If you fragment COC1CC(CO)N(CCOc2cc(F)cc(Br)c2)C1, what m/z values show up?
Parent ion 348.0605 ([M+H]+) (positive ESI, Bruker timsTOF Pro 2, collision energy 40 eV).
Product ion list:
m/z	82.0663	100.0766	108.0814	126.0922	138.0486	158.1184	272.0082	290.0189	298.0237	316.0347	330.0504	348.0618
rel. int.	13	100	64	31	80	45	36	30	69	60	22	54
